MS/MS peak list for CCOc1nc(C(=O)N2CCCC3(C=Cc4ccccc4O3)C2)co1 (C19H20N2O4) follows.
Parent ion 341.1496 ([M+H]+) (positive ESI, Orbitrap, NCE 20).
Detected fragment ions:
strong, > 30 % | 185.096, 202.123, 313.119, 341.149
medium, 5–30 % | 169.061, 201.115, 228.102, 252.102
